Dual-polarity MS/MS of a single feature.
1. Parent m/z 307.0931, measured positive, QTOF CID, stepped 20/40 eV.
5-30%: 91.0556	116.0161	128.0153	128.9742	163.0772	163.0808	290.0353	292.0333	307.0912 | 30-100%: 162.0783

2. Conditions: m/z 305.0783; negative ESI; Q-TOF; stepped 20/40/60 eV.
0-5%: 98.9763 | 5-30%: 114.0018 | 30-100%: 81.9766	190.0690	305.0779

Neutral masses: 306.0858 from 307.0931 as [M+H]+, 306.0856 from 305.0783 as [M-H]-.
FORMULA	C12H16F2N2O3S
FRAGMENTS	from the [M-H]- precursor, 190.0690 C8H10F2NO2-; 114.0018 C4H4NOS-
SMILES	COc1cc(C(=O)NCC2(O)CCC(F)(F)CC2)sn1
